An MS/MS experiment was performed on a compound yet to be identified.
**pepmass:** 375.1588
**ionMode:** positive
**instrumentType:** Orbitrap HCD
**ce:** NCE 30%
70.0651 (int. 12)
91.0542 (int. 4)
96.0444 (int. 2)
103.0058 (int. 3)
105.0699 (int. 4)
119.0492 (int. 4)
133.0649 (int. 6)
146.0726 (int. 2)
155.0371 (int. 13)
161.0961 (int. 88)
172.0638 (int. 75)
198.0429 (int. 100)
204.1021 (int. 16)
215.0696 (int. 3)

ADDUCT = [M+H]+
FORMULA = C19H23ClN4O2
SMILES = COc1ccccc1C1(CNC(=O)N2CCC(n3cc(Cl)cn3)C2)CC1
